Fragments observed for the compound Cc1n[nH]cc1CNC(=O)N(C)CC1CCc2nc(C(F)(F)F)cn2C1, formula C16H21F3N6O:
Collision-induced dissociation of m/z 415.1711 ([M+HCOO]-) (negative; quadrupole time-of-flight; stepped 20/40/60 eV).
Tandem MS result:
strong (>30%): 232.1067 [C10H13F3N3-] 275.1128 [C11H14F3N4O-] 369.1652 [C16H20F3N6O-]
medium (5-30%): 148.0253
